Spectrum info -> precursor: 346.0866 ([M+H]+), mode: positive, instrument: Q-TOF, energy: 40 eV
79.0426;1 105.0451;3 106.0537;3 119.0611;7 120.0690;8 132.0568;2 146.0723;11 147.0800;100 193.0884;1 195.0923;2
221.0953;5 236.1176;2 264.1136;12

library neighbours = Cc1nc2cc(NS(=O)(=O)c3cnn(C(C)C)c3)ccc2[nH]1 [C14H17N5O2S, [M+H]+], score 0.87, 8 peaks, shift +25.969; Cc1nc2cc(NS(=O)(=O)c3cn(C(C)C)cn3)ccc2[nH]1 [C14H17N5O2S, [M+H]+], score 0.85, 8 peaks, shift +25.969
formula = C16H15N3O4S
smiles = Cc1cc(S(=O)(=O)Nc2ccc3c(C)n[nH]c3c2)ccc1C(=O)O
name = 2-methyl-4-[(3-methyl-1H-indazol-6-yl)sulfamoyl]benzoic acid
